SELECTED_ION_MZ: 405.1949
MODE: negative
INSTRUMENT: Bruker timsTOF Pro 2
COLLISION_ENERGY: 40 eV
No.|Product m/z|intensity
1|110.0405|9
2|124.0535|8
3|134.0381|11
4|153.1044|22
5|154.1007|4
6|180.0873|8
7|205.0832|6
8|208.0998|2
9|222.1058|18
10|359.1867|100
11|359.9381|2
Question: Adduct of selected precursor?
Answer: [M+HCOO]-
Question: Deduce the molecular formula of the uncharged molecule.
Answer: C19H25FN4O2
Question: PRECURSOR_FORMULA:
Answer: C20H26FN4O4-
Question: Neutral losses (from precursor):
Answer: CH2O2 (formic acid from the adduct) to 359.1867
Question: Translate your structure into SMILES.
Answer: O=C(NC1CCN(c2ccc(F)cc2)C1)NC1CCN(C2CCC2)C1=O
